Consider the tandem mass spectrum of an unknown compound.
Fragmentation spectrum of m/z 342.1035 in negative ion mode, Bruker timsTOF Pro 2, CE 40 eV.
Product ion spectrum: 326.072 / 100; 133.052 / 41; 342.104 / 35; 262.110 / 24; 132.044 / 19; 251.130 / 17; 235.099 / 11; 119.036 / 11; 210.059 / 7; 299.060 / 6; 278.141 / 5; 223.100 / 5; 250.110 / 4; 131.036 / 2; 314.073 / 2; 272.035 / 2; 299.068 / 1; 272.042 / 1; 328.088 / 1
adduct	[M-H]-
neutral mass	343.1103
precursor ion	C16H16N5O2S-
fragments	326.072 C15H12N5O2S-; 210.059 C10H12NO2S-; 133.052 C6H5N4-
formula	C16H17N5O2S
rdbe	11
groups	aniline nitrogen, sulfonamide, benzene ring, pyridine
smiles	CN1CCCc2ccc(S(=O)(=O)Nc3ccc4nncn4c3)cc21
